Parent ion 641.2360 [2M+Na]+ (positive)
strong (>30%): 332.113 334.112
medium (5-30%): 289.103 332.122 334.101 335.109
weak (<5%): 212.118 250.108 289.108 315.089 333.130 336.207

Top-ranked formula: C15H20ClN3O2. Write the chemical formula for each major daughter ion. 332.113 C15H20ClN3NaO2+. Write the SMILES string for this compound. NC(=O)NCC1CCCCN1C(=O)Cc1ccccc1Cl. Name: ({1-[2-(2-chlorophenyl)acetyl]piperidin-2-yl}methyl)urea. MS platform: Bruker timsTOF Pro 2. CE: 60 eV. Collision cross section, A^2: 238.6.
